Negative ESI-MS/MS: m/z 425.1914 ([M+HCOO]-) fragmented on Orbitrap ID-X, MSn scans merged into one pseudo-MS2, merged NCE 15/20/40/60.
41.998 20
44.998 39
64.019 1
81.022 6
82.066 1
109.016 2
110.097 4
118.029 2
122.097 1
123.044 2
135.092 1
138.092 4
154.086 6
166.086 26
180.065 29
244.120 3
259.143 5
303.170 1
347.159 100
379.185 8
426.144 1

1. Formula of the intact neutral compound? C19H28N2O6
2. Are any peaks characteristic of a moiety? 41.998 = cyanate
3. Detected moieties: ester; amide; methoxy; benzene ring
4. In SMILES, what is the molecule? COC(=O)C(CC(C)C)NC(=O)CCNC(=O)c1ccc(OC)c(OC)c1
5. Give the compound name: methyl N-)(3,4-dimethoxyphenyl)carbonyl(-beta-alanylleucinate
